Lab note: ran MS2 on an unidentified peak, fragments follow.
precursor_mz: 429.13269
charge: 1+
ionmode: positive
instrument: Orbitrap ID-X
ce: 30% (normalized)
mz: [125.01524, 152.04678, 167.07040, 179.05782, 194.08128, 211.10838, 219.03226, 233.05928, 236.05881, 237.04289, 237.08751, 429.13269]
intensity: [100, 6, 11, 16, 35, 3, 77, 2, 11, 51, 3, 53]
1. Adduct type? [M+H]+
2. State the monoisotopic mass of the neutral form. 428.1251
3. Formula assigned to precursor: C21H22ClN4O4+
4. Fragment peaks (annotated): 236.05881 C11H11ClN3O+; 219.03226 C11H8ClN2O+; 194.08128 C10H12NO3+; 167.07040 C9H11O3+; 125.01524 C7H6Cl+
5. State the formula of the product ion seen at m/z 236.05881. C11H11ClN3O+
6. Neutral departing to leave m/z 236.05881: C10H11NO3
7. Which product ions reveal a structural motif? 125.01524 = chlorobenzyl
8. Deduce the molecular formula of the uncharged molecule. C21H21ClN4O4
9. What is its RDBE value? 13
10. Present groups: amide, methoxy, benzene ring, pyrazole, aryl chloride
11. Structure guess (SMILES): COc1ccc(C=NNC(=O)c2ccn(Cc3ccc(Cl)cc3)n2)c(OC)c1OC
